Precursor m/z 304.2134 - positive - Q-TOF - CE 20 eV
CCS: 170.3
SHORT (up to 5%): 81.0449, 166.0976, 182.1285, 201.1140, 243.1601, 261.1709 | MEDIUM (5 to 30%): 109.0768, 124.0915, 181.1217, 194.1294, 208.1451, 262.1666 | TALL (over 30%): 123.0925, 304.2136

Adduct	[M+H]+
Formula	C16H25N5O
Fragments	262.1666 C13H20N5O+, 208.1451 C11H18N3O+, 194.1294 C10H16N3O+, 123.0925 C7H11N2+, 109.0768 C6H9N2+
Neutral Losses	C3H6 (propene) to 262.1666
Smiles	Cc1n[nH]c(C)c1C1COCCN1Cc1ccnn1C(C)C
